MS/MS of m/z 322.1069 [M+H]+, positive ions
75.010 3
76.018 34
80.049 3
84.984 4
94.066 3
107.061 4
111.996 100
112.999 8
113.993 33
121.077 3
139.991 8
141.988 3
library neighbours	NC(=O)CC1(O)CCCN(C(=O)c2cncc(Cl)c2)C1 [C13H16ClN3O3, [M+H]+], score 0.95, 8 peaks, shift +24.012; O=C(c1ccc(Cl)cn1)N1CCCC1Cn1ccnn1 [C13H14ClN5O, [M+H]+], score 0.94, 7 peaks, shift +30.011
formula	C14H16ClN5O2
smiles	COC1CN(C(=O)c2cncc(Cl)c2)CC1c1cn(C)nn1
instrument	Bruker timsTOF Pro 2
collision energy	60 eV
ccs	174.6
